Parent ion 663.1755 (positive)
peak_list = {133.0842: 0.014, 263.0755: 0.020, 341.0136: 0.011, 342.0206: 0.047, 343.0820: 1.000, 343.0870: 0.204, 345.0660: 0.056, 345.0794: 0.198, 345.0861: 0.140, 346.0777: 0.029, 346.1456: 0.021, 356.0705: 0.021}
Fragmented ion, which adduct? [2M+Na]+
Molecular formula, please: C16H17ClN2O3
Annotate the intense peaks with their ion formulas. 343.0820 C16H17ClN2NaO3+
What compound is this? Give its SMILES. COC(=O)C(NC(=O)c1c(Cl)c2ccccc2n1C)C1CC1
Instrument: Bruker timsTOF Pro 2
Energy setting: 40 eV
Collision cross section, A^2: 244.2
